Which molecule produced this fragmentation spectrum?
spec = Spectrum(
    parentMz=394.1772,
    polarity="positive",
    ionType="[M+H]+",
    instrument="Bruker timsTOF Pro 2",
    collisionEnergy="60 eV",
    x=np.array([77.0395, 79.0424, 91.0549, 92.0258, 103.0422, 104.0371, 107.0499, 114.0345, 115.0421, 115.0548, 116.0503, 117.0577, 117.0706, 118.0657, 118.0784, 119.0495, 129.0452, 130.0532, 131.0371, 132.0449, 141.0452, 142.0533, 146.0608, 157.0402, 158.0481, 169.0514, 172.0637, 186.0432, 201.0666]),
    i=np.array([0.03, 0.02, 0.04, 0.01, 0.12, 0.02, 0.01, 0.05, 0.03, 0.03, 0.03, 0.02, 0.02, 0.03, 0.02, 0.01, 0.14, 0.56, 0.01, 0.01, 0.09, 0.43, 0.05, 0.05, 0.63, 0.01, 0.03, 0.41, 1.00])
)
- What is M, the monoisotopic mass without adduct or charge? 393.1689
- Composition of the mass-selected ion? C22H24N3O4+
- Formula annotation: C22H23N3O4
- What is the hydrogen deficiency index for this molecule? 13
- Structure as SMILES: COC(=O)C(C)(C)c1ccc(NC(=O)c2ccn(-c3cccc(OC)c3)n2)cc1
